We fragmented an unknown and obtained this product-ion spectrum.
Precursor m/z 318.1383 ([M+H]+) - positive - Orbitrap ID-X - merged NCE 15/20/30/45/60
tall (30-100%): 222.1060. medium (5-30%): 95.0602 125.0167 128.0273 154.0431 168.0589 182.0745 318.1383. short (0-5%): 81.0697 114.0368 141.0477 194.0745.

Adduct [M+H]+ -> M = 318.1383 - 1.0073 = 317.1310 Da
A 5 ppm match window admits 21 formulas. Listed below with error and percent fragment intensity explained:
C15H19N5OS 0.0 ppm, 100%
C14H21ClFN3O2 +1.2 ppm, 98%
C12H20FN5O2S -3.6 ppm, 100%
Tie-break: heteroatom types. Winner C15H19N5OS (0.0 ppm, RDBE 9); runner-up C12H20FN5O2S needs more element kinds.
Candidate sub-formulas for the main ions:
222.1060 C11H16N3S+, loss of C4H4N2O
182.0745 C8H12N3S+, loss of C7H8N2O
168.0589 C7H10N3S+, loss of C8H10N2O
154.0431 C6H8N3S+, loss of C9H12N2O
125.0167 C5H5N2S+, loss of C10H15N3O
These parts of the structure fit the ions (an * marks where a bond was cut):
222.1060 *CC1CCCN(c2nnc(C3CC3)s2)C1
125.0167 *c1nnc(C2CC2)s1
Our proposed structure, c1cnc(OCC2CCCN(c3nnc(C4CC4)s3)C2)nc1, matches the formula C15H19N5OS.
